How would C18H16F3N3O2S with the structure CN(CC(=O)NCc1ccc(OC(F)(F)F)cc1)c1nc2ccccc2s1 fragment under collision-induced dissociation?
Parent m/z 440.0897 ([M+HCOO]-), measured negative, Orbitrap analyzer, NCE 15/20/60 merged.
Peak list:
44.9976 (rel. int. 15)
57.9751 (rel. int. 4)
84.9900 (rel. int. 5) CF3O-
134.0062 (rel. int. 78)
148.0092 (rel. int. 12)
163.0327 (rel. int. 53)
394.0839 (rel. int. 100) C18H15F3N3O2S-
